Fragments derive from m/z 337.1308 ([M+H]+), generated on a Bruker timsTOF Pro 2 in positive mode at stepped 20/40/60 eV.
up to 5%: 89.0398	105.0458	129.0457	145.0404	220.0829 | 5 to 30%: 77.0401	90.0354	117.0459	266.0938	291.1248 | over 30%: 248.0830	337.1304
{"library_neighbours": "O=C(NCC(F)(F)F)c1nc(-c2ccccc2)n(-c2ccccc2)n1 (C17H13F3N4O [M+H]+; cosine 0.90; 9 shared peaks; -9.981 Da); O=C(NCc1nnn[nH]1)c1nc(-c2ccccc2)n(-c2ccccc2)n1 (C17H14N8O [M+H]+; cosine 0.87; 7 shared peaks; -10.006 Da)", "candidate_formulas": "C18H16N4O3 (+3.8 ppm), C16H18F2N4S (+4.5 ppm), C12H23F3O5S (+5.0 ppm), C18H19ClF2N2 (+9.0 ppm); 65 CHNOPSFCl formulas within 10 ppm", "formula": "C18H16N4O3", "fragments": "291.1248 C17H15N4O+; 248.0830 C15H10N3O+; 129.0457 C8H5N2+; 77.0401 C6H5+", "neutral_losses": "CH2O2 (formic acid (or H2O + CO)) to 291.1248", "diagnostic_ions": "77.0401 = phenyl", "smiles": "CN(CC(=O)O)C(=O)c1nc(-c2ccccc2)n(-c2ccccc2)n1"}
